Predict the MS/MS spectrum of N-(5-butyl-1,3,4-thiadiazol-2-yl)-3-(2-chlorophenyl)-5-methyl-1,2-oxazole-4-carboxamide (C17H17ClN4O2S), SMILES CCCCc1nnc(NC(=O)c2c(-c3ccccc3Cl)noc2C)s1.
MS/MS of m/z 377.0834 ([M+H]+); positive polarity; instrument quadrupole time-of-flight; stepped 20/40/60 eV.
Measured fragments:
# Medium
150.0112 158.0754 184.0546 220.0172 123.0001 111.0000
# Strong
178.0063 377.0843
